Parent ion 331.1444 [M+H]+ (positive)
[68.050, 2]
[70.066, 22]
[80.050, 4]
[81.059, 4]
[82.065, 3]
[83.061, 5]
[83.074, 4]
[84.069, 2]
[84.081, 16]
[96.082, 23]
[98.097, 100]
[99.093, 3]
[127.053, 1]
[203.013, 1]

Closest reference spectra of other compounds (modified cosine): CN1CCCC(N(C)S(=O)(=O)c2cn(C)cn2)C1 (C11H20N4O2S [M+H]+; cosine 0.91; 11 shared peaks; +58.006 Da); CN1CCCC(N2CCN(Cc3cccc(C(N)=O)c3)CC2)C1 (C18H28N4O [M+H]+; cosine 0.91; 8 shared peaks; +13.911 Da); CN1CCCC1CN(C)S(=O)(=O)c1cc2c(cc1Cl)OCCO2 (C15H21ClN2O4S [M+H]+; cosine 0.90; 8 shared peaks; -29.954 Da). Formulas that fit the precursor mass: C13H28ClO5P (+2.5 ppm), C13H22N4O4S (+2.9 ppm), C9H21F2N6O3P (-2.9 ppm), C10H20F2N4O6 (+6.2 ppm), C12H21F3N2O5 (-9.5 ppm); 58 CHNOPSFCl formulas within 10 ppm. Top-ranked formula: C13H22N4O4S. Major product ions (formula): 98.097 C6H12N+, 96.082 C6H10N+, 70.066 C4H8N+. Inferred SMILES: CN1CCCC(N(C)S(=O)(=O)c2cn(C)c(=O)n(C)c2=O)C1. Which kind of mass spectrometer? Bruker timsTOF Pro 2. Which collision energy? 60 eV. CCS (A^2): 176.3.
